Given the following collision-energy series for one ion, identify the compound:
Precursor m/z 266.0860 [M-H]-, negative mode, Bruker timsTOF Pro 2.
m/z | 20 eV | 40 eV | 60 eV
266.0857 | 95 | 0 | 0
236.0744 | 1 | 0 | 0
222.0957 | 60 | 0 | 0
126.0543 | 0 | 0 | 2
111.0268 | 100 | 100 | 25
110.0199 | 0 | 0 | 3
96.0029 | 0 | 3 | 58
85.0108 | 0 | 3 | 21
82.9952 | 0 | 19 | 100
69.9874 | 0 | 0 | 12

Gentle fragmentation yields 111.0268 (C6H7S-) as the main ion, while stronger fragmentation makes 82.9952 (C4H3S-) the main ion.
{"fragments": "222.0957 C12H16NOS-; 111.0268 C6H7S-; 96.0029 C5H4S-; 85.0108 C4H5S-; 82.9952 C4H3S-", "formula": "C13H17NO3S", "smiles": "c1csc(C(=O)N2CCC(C)(C(=O)O)C2)c1CC"}
